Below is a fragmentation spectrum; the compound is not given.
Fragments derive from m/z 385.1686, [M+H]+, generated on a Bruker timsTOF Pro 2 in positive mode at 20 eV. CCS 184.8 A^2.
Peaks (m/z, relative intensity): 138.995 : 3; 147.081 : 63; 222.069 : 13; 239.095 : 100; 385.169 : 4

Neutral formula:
C22H25ClN2O2
Deduced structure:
O=C(c1ccccc1Cl)N1CCC(NC2CCCOc3ccccc32)CC1
